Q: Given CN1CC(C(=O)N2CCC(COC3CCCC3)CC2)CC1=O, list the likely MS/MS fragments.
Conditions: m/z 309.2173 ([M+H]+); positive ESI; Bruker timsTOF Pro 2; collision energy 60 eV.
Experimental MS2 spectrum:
Medium (5–30 %): 68.0498 [C4H6N+]	69.0703 [C5H9+]	70.0654 [C4H8N+]	79.0542 [C6H7+]	81.0700 [C6H9+]	82.0648 [C5H8N+]	83.0727 [C5H9N+]	96.0816 [C6H10N+]	98.0607 [C5H8NO+]	105.0704 [C8H9+]	115.0538	128.0620	129.0705	130.0789	152.1063 [C9H14NO+]	170.1183 [C9H16NO2+]	198.1138 [C10H16NO3+]
Strong (> 30 %): 98.0970 [C6H12N+]	116.1074 [C6H14NO+]	123.0924 [C7H11N2+]
Collision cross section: 179.2
